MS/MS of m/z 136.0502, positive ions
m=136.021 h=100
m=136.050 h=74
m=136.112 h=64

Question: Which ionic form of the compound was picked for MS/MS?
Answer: [M+H-H2O]+
Question: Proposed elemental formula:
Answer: C6H7N3O2
Question: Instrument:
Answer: Orbitrap ID-X
Question: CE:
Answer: NCE 20/60 merged
